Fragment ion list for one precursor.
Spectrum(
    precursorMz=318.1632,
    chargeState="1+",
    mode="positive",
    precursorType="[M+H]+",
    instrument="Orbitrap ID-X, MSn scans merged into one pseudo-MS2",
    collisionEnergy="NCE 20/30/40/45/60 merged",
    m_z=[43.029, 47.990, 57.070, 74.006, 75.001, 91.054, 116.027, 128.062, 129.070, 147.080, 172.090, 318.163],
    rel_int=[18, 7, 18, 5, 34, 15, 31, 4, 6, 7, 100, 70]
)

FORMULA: C17H23N3OS
SMILES: CC(C)(C)Cc1nnc(NC(=O)CCCc2ccccc2)s1
NAME: N-[5-(2,2-dimethylpropyl)-1,3,4-thiadiazol-2-yl]-4-phenylbutanamide
